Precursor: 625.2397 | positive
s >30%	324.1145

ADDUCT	[2M+Na]+
FORMULA	C16H19N3OS
FRAGMENTS	324.1145 C16H19N3NaOS+
SMILES	c1(C(=O)NCc2csc(C3CC3)n2)cccc(N(C)C)c1
NAME	N-[(2-cyclopropyl-1,3-thiazol-4-yl)methyl]-3-(dimethylamino)benzamide
INSTRUMENT	Bruker timsTOF Pro 2
COLLISION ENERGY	60 eV
CCS	243.0
